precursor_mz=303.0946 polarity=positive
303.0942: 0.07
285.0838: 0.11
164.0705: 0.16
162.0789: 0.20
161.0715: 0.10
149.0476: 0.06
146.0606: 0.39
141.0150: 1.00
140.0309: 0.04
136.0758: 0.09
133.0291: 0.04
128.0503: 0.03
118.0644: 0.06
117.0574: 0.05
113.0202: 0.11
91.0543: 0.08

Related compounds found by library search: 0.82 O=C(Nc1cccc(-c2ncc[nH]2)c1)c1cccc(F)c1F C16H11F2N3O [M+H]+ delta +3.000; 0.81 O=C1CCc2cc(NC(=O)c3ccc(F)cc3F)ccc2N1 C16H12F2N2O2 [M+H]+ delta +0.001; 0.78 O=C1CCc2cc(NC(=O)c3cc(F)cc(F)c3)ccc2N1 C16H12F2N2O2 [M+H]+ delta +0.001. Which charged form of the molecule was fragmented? [M+H]+. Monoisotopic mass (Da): 302.0867. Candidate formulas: C11H10N8O3 (-0.9 ppm), C19H14N2S (-1.5 ppm), C13H13F3N2O3 (-1.7 ppm), C16H12F2N2O2 (+2.1 ppm), C16H15FN2OS (-5.3 ppm); 54 CHNOPSFCl formulas within 10 ppm. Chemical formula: C16H12F2N2O2. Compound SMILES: CN1C(=O)Cc2cc(NC(=O)c3cc(F)ccc3F)ccc21. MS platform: Bruker timsTOF Pro 2. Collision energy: 40 eV. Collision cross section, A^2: 172.7.
